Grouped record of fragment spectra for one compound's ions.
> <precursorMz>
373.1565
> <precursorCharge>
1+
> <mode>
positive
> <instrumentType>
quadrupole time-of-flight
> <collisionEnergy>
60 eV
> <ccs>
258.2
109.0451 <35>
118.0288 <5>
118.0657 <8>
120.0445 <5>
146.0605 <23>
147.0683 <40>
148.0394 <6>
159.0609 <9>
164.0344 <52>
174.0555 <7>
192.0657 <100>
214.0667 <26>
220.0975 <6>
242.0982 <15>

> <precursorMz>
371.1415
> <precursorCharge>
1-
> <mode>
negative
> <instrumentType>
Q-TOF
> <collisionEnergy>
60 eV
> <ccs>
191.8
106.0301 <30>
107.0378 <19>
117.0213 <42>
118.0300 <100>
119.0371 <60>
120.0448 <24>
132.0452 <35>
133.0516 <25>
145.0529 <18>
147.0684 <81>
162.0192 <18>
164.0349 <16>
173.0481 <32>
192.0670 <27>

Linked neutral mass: 372.1492 from 373.1565 as [M+H]+, 372.1488 from 371.1415 as [M-H]-
Determine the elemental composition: C20H21FN2O4
Main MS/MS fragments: from the [M-H]- precursor, 192.0670 C10H10NO3-; 173.0481 C10H7NO2-; 145.0529 C9H7NO-; 132.0452 C8H6NO-
Assigned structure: CCOC(=O)c1ccc2c(c1)N(CC(=O)NCc1ccc(F)cc1)CCO2
